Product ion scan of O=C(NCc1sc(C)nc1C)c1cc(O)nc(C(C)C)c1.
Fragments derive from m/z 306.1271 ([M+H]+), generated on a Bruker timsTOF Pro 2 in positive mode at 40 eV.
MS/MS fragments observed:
85.011 <10>; 91.055 <5>; 93.071 <15>; 114.038 <8>; 118.066 <6>; 119.050 <7>
120.081 <6>; 126.038 <56>; 135.092 <3>; 136.076 <11>; 137.084 <18>; 141.049 <3>
146.061 <12>; 163.087 <5>; 164.071 <10>; 165.068 <9>; 166.074 <23>; 181.098 <100>
193.098 <35>; 306.128 <5>
